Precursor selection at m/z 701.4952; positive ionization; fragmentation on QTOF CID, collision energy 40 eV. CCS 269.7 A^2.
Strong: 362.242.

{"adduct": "[2M+Na]+", "neutral_mass": "339.2522", "formula": "C18H33N3O3", "precursor_ion": "C36H66N6NaO6+", "fragments": "362.242 C18H33N3NaO3+"}
